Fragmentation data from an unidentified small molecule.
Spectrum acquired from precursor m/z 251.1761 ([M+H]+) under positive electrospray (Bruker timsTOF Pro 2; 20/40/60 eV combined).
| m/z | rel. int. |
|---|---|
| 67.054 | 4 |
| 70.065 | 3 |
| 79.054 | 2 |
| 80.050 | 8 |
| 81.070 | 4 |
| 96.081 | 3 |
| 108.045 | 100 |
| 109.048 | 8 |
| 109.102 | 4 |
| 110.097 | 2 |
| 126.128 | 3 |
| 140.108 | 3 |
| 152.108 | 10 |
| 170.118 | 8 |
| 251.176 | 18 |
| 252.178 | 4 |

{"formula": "C14H22N2O2", "groups": "amide, alcohol", "smiles": "Cn1cccc1C(=O)N1CCCC(CCO)CC1"}
